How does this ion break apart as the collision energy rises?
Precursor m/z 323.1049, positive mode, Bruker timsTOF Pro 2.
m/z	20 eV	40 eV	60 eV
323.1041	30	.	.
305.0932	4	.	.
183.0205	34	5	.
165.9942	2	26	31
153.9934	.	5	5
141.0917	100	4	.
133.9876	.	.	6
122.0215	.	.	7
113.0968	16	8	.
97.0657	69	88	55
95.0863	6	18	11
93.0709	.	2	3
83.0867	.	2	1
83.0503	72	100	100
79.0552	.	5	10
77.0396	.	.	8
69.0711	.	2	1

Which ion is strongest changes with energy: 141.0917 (C8H13O2+) at the low end, 83.0503 (C5H7O+) at the high end.
1. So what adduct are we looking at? [M+H]+
2. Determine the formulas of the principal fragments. 183.0205 C5H6F3N2S+; 165.9942 C5H3F3NS+; 141.0917 C8H13O2+; 113.0968 C7H13O+; 97.0657 C6H9O+; 95.0863 C7H11+; 83.0503 C5H7O+
3. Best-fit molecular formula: C13H17F3N2O2S
4. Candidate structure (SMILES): CC(C(=O)NCc1nc(C(F)(F)F)cs1)C1CCOCC1
